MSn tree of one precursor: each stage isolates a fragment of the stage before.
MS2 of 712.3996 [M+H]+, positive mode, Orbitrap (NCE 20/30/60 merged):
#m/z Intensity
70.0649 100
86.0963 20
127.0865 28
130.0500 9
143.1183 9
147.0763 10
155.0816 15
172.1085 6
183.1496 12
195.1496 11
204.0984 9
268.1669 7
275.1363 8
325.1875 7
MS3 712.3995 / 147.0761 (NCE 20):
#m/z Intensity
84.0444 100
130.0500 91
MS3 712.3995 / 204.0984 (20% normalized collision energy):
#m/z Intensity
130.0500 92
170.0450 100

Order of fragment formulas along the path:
C31H54N9O10+, minus C26H43N7O7 gives C5H11N2O3+
C31H54N9O10+, minus C24H40N6O6 gives C7H14N3O4+
Q: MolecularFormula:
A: C31H53N9O10
Q: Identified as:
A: Gplgiagq
Q: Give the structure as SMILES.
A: C(=O)(O)C(CCC(N)=O)NC(=O)CNC(=O)C(C)NC(=O)C(NC(=O)CNC(=O)C(CC(C)C)NC(=O)C1CCCN1C(=O)CN)C(C)CC
